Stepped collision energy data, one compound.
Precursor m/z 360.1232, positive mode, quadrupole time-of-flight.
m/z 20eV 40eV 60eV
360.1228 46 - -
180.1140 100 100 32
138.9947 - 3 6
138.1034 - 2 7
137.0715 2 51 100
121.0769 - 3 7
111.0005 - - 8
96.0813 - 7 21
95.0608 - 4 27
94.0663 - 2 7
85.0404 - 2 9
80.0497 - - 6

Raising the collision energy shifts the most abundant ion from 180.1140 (C9H14N3O+) to 137.0715 (C7H9N2O+).
Determine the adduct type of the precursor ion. [M+H]+
Major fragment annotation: 180.1140 C9H14N3O+, 137.0715 C7H9N2O+, 96.0813 C6H10N+, 95.0608 C5H7N2+
State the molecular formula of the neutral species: C17H18ClN5O2
What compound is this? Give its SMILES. Cc1nc(C2CCN(Cc3noc(-c4cccc(Cl)c4)n3)CC2)no1
